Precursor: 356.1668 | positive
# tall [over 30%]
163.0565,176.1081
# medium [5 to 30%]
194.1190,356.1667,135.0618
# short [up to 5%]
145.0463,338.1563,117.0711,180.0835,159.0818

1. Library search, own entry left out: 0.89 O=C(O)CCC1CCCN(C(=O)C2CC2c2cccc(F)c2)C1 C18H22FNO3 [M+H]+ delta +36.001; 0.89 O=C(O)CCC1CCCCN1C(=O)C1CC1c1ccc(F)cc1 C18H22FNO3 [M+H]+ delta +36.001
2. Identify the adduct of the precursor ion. [M+H]+
3. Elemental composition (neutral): C21H22FNO3
4. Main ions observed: 338.1563 C21H21FNO2+, 163.0565 C10H8FO+, 145.0463 C10H6F+, 135.0618 C9H8F+
5. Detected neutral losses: H2O (water) to 338.1563
6. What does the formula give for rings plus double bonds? 11
7. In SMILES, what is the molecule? c1ccc(F)cc1C1CC1C(=O)NC(CCC(=O)O)Cc1ccccc1
8. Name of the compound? 4-{[2-(3-fluorophenyl)cyclopropyl]formamido}-5-phenylpentanoic acid
9. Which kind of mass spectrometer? Bruker timsTOF Pro 2
10. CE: 20 eV
11. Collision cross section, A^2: 186.9
